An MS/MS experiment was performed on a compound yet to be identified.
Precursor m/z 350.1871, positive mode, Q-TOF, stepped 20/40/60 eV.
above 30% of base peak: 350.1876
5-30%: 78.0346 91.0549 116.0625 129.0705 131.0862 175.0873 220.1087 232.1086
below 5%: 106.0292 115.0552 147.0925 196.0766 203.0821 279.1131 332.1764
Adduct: [M+H]+
Precursor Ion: C21H24N3O2+
Diagnostic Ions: 91.0549 = benzyl/tropylium
Formula: C21H23N3O2
Rdbe: 12
Groups: amide; benzene ring; pyridine; pyrrolidine
Smiles: O=C(c1cccc(C(=O)N2CCCC2c2ccccc2)n1)N1CCCC1
Name: 2-(2-phenylpyrrolidine-1-carbonyl)-6-(pyrrolidine-1-carbonyl)pyridine
